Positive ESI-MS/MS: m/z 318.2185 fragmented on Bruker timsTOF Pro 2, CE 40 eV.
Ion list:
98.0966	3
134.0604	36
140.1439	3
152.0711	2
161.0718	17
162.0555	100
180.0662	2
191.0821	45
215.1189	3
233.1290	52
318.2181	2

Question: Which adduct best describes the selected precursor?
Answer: [M+H]+
Question: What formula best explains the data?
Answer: C18H27N3O2
Question: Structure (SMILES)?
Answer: CC(CNC(=O)c1cc2c(cn1)OCCC2)CN1CCCCC1
